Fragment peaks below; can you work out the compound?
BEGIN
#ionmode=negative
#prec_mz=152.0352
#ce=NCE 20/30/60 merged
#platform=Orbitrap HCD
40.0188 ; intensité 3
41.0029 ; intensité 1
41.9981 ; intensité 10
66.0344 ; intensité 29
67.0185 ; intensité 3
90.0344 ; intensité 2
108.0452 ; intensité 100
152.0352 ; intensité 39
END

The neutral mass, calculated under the [M-H]- assumption, is 152.0352 + 1.0073 = 153.0425 Da.
A 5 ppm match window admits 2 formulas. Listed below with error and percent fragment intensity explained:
C5H9F2NS +0.7 ppm, 21%
C7H7NO3 -0.8 ppm, 100%
Only C7H7NO3 explains m/z 108.0452, assigning it to C6H6NO-; C5H9F2NS does not.
Taking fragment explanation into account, C7H7NO3 ranks highest (-0.8 ppm; RDBE 5).
What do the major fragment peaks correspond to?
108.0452 C6H6NO-, loss of carbon dioxide (CO2)
66.0344 C4H4N-, loss of C3H2O3
41.9981 CNO-, loss of C6H6O2; cyanate
Cleavage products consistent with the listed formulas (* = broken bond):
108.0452 *c1ccc(C)[nH]c1=O
Output: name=2-Hydroxy-6-methylnicotinic acid; formula=C7H7NO3; smiles=Cc1ccc(C(=O)O)c(=O)[nH]1
